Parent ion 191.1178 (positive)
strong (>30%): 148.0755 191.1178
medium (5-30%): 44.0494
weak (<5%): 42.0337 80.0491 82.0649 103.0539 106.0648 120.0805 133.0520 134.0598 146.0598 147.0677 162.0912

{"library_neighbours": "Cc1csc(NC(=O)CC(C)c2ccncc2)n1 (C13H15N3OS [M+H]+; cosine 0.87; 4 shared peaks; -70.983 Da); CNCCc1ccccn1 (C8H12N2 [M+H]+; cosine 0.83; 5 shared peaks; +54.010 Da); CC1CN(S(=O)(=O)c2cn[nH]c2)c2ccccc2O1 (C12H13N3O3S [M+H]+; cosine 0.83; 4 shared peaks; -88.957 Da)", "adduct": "[M+H]+", "candidate_formulas": "C11H14N2O (-0.5 ppm)", "formula": "C11H14N2O", "class": "Cytisine and derivatives", "smiles": "O=c1cccc2n1CC1CNCC2C1", "name": "Cytisine", "reported_from": "Laburnum anagyroides, Baptisia australis, Thermopsis lanceolata and others", "instrument": "Orbitrap ID-X", "collision_energy": "NCE 20/45/60 merged"}
